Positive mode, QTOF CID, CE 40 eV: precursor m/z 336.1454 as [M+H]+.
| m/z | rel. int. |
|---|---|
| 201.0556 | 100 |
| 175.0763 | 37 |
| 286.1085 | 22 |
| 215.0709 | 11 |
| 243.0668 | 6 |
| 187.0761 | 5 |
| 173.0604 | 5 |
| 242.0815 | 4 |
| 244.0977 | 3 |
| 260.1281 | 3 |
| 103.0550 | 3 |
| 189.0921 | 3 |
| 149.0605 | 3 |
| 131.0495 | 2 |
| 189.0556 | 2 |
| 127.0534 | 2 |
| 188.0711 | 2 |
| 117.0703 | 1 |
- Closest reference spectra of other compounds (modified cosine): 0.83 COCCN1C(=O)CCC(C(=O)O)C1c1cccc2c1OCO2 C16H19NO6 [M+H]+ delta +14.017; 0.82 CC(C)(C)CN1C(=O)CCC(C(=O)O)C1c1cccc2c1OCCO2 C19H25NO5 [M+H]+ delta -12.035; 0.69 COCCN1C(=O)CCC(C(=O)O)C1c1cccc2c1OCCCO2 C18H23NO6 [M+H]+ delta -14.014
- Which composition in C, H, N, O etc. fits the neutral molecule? C17H21NO6
- Proposed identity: 2-(2,3-dihydro-1,4-benzodioxin-5-yl)-1-(2-methoxyethyl)-6-oxopiperidine-3-carboxylic acid
- Top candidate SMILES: COCCN1C(=O)CCC(C(=O)O)C1c1cccc2c1OCCO2
